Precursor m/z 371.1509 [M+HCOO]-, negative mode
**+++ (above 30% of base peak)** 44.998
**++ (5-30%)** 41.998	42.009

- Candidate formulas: C13H28ClN2O3P (+0.3 ppm), C13H22N6O2S (+0.6 ppm), C18H19FN4O (-4.9 ppm); 23 CHNOPSFCl formulas within 5 ppm
- Formula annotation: C13H22N6O2S
- Elemental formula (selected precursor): C14H23N6O4S-
- Diagnostic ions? 41.998 = cyanate
- Assigned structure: [N-]=[N+]=NCCCNC(=O)CCCCC1SCC2NC(=O)NC21
- Compound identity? N-(3-Azidopropyl)biotinamide
- Instrument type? Orbitrap ID-X
- Which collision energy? NCE 60
